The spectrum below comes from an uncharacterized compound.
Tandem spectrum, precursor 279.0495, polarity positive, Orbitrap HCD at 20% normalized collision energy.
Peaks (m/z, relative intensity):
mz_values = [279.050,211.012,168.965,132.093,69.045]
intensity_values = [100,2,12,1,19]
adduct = [M+H]+
neutral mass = 278.0419
precursor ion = C13H16BrN2+
fragments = 168.965 C7H6Br+; 69.045 C3H5N2+
formula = C13H15BrN2
rdbe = 7
groups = benzene ring, imidazole, aryl bromide
smiles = Brc1ccc(CCCCn2ccnc2)cc1
name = Heme Oxygenase-1-IN-1
